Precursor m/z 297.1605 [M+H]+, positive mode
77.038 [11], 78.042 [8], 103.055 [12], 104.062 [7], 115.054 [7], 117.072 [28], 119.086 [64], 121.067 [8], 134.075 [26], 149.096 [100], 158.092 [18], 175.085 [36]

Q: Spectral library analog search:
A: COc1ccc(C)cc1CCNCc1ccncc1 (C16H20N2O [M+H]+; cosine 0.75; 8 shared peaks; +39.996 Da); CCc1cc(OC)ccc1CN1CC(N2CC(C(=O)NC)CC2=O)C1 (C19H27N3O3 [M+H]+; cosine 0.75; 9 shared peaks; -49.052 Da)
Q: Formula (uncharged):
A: C18H20N2O2
Q: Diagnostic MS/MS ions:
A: 77.038 = phenyl
Q: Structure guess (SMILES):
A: COc1ccc(C)cc1C(C)Nc1ccc2c(c1)C(=O)NC2
Q: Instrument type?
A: Bruker timsTOF Pro 2
Q: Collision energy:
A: 40 eV
Q: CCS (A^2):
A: 171.9
